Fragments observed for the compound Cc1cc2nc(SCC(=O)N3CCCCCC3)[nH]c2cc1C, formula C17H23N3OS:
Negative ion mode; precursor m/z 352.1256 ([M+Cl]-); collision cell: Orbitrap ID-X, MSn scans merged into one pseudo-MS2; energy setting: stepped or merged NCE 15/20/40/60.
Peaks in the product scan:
mz	Rel. Int.
57.976	8
144.069	3
145.077	14
162.038	4
175.033	6
176.041	100
188.041	3
189.049	87
217.044	98
316.149	83
